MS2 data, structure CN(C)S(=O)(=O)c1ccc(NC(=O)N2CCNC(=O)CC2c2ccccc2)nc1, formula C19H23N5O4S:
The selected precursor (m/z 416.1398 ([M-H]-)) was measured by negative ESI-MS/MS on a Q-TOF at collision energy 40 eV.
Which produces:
92.0372 3
108.0323 8
155.9998 45
200.0500 100 C7H10N3O2S-
CCS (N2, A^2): 205.4
